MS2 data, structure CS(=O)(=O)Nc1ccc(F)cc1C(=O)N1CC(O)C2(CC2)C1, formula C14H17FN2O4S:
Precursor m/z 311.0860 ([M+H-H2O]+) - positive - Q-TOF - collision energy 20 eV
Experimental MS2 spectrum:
intense [> 30 %] at m/z 216.013 [C8H7FNO3S+]; 96.082 [C6H10N+].
moderate [5–30 %] at m/z 94.066; 217.023.
faint [≤ 5 %] at m/z 232.102; 152.052; 138.037; 80.055; 231.092 [C13H12FN2O+]; 168.045 [C11H6NO+]; 311.088 [C14H16FN2O3S+]; 202.066 [C12H9FNO+].
Ion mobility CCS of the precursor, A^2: 167.0
